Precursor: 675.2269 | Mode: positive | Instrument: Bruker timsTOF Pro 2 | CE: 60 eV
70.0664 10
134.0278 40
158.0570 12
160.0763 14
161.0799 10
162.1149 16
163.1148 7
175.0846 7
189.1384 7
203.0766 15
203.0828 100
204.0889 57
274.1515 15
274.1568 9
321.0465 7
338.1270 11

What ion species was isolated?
[2M+H]+
Determine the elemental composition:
C15H19N3O4S
Connectivity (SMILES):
N(c1ccc(C2CC(=O)NC(=O)C2)cc1)S(=O)(=O)N1CCCC1
